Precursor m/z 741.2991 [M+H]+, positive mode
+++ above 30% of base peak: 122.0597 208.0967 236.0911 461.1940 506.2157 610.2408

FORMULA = C37H48N4O8S2
PRECURSOR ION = C37H49N4O8S2+
GROUPS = carboxylic acid, amide, phenol, aniline nitrogen, sulfonamide, thioether, benzene ring
NAME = Odevixibat
SMILES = c1(N2CC(CCCC)(CCCC)NS(=O)(=O)c3cc(OCC(=O)NC(C(=O)NC(CC)C(=O)O)c4ccc(O)cc4)c(SC)cc32)ccccc1
INSTRUMENT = Orbitrap ID-X
COLLISION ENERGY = 20% (normalized)
